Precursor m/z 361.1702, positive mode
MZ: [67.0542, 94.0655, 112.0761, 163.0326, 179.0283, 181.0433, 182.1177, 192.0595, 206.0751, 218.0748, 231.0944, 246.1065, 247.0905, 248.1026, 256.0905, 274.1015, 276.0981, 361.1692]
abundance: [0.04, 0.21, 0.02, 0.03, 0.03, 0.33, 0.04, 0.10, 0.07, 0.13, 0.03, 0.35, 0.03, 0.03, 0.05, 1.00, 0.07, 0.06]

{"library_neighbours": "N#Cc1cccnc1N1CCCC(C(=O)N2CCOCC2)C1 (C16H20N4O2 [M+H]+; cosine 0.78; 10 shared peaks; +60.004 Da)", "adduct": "[M+H]+", "formula": "C18H24N4O2S", "precursor_ion": "C18H25N4O2S+", "fragments": "274.1015 C14H16N3OS+, 246.1065 C13H16N3S+, 94.0655 C6H8N+", "smiles": "Cc1sc2ncnc(N3CCCC(C(=O)N4CCOCC4)C3)c2c1C", "name": "4-(1-{5,6-dimethylthieno[2,3-d]pyrimidin-4-yl}piperidine-3-carbonyl)morpholine", "instrument": "Bruker timsTOF Pro 2", "collision_energy": "40 eV", "ccs": "183.4"}
